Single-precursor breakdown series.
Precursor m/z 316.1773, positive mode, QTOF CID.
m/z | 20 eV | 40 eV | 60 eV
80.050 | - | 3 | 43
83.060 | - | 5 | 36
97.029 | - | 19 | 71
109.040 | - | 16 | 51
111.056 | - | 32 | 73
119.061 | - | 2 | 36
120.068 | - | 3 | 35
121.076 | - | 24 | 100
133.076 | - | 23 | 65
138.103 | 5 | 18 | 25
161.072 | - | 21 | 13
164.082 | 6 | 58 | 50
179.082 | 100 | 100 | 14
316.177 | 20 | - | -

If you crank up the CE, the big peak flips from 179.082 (C9H11N2O2+) to 121.076 (C7H9N2+).
Give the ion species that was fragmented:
[M+H]+
Give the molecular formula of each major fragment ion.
179.082 C9H11N2O2+, 164.082 C8H10N3O+, 161.072 C9H9N2O+, 138.103 C7H12N3+, 133.076 C8H9N2+, 121.076 C7H9N2+, 120.068 C7H8N2+, 119.061 C7H7N2+
What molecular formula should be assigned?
C16H21N5O2
Suggested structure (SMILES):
CCc1cc(NC(=O)C2CCOC2c2nccn2C)nc(C)n1
